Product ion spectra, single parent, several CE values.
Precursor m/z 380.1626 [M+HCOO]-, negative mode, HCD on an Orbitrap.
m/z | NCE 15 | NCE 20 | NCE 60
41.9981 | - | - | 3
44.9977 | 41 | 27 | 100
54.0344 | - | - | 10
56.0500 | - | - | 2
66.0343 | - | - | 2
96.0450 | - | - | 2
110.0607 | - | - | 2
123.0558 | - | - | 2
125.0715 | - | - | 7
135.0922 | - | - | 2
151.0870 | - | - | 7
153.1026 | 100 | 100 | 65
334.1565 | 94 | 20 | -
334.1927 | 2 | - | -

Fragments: 334.1565 C17H21FN3O3-; 153.1026 C8H13N2O-
Formula: C17H22FN3O3
Smiles: COc1ccc(CNC(=O)N2CCCC2C(=O)NC2CC2)cc1F
